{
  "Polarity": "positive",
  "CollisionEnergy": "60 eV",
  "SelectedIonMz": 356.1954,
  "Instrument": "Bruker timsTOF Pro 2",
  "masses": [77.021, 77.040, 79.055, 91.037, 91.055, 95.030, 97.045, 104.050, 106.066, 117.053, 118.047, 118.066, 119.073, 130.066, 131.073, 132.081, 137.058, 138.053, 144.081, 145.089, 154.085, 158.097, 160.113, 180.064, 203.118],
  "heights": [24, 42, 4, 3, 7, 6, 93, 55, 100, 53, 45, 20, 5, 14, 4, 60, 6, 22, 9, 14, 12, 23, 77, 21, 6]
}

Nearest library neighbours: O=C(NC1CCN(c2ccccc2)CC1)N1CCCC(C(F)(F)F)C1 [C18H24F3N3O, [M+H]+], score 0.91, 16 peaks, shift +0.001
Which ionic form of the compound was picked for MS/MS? [M+H]+
Enter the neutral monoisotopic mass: 355.1871
Give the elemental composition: C18H24F3N3O
Inferred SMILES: C1CN(C(=O)NC2CCN(c3ccccc3)CC2)CCC1C(F)(F)F
